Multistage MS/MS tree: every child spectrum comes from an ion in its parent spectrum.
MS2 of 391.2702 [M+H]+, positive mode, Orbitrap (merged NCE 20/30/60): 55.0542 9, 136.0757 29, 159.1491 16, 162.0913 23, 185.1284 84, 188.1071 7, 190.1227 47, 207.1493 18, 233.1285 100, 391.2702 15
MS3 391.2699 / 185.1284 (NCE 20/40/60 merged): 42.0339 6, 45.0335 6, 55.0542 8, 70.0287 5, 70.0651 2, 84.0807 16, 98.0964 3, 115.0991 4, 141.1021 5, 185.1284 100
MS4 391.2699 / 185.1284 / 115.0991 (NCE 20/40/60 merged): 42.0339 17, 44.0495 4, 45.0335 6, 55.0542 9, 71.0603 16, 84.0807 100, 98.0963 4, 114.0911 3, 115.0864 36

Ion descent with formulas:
C21H35N4O3+, minus C12H18N2O gives C9H17N2O2+, minus C3H4NO gives C6H13NO+
- Proposed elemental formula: C21H34N4O3
- Structure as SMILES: COc1ccccc1N1CCC(NC(=O)NCCN2CCOC(C)(C)C2)CC1
